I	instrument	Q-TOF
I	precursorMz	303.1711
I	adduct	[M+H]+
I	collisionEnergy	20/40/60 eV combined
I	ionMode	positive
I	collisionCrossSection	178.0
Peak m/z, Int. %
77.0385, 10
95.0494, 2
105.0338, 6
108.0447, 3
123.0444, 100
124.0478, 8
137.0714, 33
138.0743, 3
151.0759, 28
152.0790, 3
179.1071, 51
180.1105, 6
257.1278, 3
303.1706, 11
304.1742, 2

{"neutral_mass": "302.1630", "precursor_ion": "C17H23N2O3+", "fragments": "179.1071 C11H15O2+; 151.0759 C9H11O2+; 137.0714 C7H9N2O+; 105.0338 C7H5O+; 77.0385 C6H5+", "diagnostic_ions": "77.0385 = phenyl", "formula": "C17H22N2O3", "rdbe": "8", "groups": "alcohol; aniline nitrogen; benzene ring; pyridine", "smiles": "CCOc1ccc(CNc2cc(CO)ccn2)cc1OCC"}
